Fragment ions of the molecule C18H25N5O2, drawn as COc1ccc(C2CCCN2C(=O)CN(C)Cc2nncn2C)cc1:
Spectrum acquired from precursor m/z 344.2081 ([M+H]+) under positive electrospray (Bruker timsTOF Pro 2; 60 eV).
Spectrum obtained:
BEGIN PEAKS
• 161.097(18)
• 146.073(11)
• 129.070(5)
• 121.065(100)
• 107.050(4)
• 96.056(21)
• 91.055(20)
• 77.040(6)
END PEAKS
